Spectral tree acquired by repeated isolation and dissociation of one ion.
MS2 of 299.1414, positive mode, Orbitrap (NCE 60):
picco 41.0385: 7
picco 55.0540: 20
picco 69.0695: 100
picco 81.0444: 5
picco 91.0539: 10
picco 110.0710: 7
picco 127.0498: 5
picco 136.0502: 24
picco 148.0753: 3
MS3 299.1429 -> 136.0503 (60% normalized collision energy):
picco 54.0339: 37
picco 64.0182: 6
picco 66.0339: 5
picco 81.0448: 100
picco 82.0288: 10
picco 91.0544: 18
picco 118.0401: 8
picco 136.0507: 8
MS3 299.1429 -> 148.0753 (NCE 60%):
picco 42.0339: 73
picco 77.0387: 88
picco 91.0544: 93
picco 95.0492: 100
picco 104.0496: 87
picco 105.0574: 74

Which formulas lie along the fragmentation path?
C14H23N2O3S+ -(C5H13NO2S)-> C9H10NO+
Q: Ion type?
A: [M+H]+
Q: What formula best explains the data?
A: C14H22N2O3S
Q: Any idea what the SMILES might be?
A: o1nc(C2(S(C)(=O)=O)CC2)nc1C1CC(C)CC(C)C1
